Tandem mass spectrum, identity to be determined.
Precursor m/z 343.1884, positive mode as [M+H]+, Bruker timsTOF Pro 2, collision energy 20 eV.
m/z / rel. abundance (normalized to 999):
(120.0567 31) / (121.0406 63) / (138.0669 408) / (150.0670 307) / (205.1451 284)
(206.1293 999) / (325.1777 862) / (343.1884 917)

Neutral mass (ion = [M+H]+): 343.1884 - 1.0073 = 342.1811 Da.
47 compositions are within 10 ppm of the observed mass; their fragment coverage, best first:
C14H23FN6O3 -1.3 ppm, 100%
C17H22N6O2 +2.0 ppm, 100%
C15H27N4O3P -2.8 ppm, 100%
C16H26N2O6 +6.0 ppm, 100%
Although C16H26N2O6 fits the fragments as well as C17H22N6O2 does, the formula is C17H22N6O2 (+2.0 ppm, RDBE 10).
Subformula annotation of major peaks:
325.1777 C17H21N6O+, loss of water (H2O)
206.1293 C11H16N3O+, loss of C6H7N3O
205.1451 C11H17N4+, loss of C6H6N2O2
150.0670 C7H8N3O+, loss of C10H15N3O
138.0669 C6H8N3O+, loss of C11H15N3O
121.0406 C6H5N2O+, loss of C11H18N4O
120.0567 C6H6N3+, loss of C11H17N3O2
Explained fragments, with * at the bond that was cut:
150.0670 *CNC(=O)c1cnc(C)cn1
Matched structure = 5-methyl-N-{3-methyl-1-[(5-methylpyrazin-2-yl)formamido]butan-2-yl}pyrazine-2-carboxamide, C17H22N6O2, Cc1cnc(C(=O)NCC(NC(=O)c2cnc(C)cn2)C(C)C)cn1
